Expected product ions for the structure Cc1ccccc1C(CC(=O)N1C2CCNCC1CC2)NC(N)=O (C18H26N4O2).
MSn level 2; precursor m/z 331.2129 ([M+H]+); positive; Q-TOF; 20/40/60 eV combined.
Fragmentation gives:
strong (>30%): 271.1813 [C17H23N2O+] 153.1032 [C8H13N2O+] 331.2136 [C18H27N4O2+]
medium (5-30%): 314.1872 [C18H24N3O2+] 145.0658 [C10H9O+] 288.2078 [C17H26N3O+] 127.1239 [C7H15N2+] 120.0817 [C8H10N+] 117.0707 [C9H9+] 125.1083 [C7H13N2+] 115.0550 [C9H7+] 81.0705 [C6H9+]
